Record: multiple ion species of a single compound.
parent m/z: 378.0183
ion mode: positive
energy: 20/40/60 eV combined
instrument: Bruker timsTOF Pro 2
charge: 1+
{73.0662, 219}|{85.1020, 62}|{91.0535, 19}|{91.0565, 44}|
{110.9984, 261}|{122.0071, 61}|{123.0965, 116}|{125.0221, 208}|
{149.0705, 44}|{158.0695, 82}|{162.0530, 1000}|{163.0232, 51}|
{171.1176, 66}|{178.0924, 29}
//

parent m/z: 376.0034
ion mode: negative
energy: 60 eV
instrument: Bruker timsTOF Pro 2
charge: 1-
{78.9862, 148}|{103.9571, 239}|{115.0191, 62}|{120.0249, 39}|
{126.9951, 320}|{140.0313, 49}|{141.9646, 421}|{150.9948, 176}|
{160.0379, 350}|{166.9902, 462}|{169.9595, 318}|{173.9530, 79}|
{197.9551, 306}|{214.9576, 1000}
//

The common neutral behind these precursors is 377.0110 from 378.0183 as [M+H]+; 377.0107 from 376.0034 as [M-H]-.
1. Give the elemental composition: C15H11ClF3NO3S
2. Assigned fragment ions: from the [M+H]+ precursor, 162.0530 C7H7F3N+, 110.9984 C6H4Cl+
3. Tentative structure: O=C(CS(=O)(=O)c1ccc(Cl)cc1)Nc1ccc(C(F)(F)F)cc1
4. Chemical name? 2-(4-chlorobenzenesulfonyl)-N-[4-(trifluoromethyl)phenyl]acetamide
